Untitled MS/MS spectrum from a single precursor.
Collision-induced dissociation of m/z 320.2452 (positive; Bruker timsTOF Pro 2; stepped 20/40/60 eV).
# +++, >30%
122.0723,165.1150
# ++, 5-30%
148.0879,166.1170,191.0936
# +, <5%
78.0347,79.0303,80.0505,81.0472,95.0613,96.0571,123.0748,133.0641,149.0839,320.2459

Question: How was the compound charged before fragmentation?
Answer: [M+H]+
Question: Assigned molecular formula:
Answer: C17H29N5O
Question: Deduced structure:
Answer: CC(C)C(CNC(=O)N1CCN(c2ncccn2)CC1)C(C)C
Question: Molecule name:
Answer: N-[3-methyl-2-(propan-2-yl)butyl]-4-(pyrimidin-2-yl)piperazine-1-carboxamide
